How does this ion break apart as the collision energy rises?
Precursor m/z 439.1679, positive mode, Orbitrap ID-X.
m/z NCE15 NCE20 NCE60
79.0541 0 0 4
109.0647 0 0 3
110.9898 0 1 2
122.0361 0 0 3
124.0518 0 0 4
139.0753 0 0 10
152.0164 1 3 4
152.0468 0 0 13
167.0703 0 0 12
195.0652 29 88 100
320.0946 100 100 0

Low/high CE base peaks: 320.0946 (C16H18NO4S+) / 195.0652 (C10H11O4+).
{"adduct": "[M+H]+", "fragments": "320.0946 C16H18NO4S+; 195.0652 C10H11O4+; 167.0703 C9H11O3+; 152.0468 C8H8O3+", "formula": "C24H26N2O4S", "smiles": "COc1cc(C(=O)NCC(c2cccs2)N2CCc3ccccc32)cc(OC)c1OC"}
